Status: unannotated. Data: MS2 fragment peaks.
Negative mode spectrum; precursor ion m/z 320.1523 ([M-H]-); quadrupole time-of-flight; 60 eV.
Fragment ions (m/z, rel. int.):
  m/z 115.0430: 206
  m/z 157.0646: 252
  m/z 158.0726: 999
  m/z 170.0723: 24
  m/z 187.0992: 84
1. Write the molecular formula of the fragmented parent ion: C18H18N5O-
2. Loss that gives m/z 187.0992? C8H7NO
3. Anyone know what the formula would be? C18H19N5O
4. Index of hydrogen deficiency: 12
5. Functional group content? amide, benzene ring, pyridine
6. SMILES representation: c1cc(CC(=O)NCCc2nc(-c3ccccc3)n[nH]2)cnc1C
